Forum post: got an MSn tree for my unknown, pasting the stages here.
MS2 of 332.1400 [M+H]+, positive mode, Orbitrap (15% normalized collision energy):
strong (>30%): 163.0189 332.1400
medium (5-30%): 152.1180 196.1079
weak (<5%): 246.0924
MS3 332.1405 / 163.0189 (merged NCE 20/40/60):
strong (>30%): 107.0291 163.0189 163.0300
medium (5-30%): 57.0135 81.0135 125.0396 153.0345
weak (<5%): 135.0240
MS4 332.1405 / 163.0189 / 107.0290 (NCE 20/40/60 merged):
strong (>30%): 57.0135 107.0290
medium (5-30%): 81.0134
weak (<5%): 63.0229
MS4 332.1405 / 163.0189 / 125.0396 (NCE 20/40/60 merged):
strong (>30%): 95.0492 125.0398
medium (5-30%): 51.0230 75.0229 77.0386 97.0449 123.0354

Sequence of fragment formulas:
C17H19FN3O3+, minus C8H15N3O gives C9H4FO2+, minus C2O2 gives C7H4F+
formula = C17H18FN3O3
smiles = O=C(c1ccc(F)c2occc12)N1CCCC(N2CCNC2=O)C1
